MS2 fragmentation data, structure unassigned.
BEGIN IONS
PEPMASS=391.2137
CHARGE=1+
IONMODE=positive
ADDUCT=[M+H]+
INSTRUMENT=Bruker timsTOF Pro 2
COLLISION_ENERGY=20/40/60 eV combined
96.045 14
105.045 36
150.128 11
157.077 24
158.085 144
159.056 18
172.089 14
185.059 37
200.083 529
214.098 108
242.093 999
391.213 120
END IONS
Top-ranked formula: C23H26N4O2. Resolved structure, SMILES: Cc1nc(-c2cccnc2)[nH]c(=O)c1CCC(=O)N(C)c1ccc(C(C)C)cc1.
